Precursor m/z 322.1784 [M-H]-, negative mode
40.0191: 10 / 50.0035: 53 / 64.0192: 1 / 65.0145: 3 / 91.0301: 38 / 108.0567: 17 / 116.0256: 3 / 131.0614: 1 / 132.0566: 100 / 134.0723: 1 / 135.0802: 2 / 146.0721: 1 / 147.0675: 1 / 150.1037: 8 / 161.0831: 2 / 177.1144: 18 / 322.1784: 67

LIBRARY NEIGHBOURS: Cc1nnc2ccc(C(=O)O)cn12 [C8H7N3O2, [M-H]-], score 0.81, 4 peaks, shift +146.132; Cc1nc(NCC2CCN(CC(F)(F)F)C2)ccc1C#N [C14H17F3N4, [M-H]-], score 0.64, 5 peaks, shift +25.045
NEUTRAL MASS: 323.1858
FORMULA: C17H21N7
GROUPS: tertiary amine, nitrile, pyridine, pyrrolidine
SMILES: Cc1nc(C2CN(C)CC23CN(c2ccc(C#N)c(C)n2)C3)n[nH]1
INSTRUMENT: Orbitrap ID-X, MSn scans merged into one pseudo-MS2
COLLISION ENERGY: merged NCE 20/40/45/60
